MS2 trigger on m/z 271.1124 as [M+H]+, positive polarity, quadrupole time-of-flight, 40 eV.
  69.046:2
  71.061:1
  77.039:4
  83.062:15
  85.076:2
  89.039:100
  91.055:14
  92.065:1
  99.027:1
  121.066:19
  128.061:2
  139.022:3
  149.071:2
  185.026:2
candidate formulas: C17H15FO2 (-1.8 ppm), C12H18N2O3S (+4.9 ppm), C7H19ClN6OS (+8.0 ppm); 27 CHNOPSFCl formulas within 10 ppm
formula: C12H18N2O3S
fragments: 121.066 C8H9O+; 89.039 C7H5+; 83.062 C4H7N2+
diagnostic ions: 91.055 = benzyl/tropylium; 77.039 = phenyl
smiles: COCc1cccc(S(=O)(=O)N2CCC(N)C2)c1
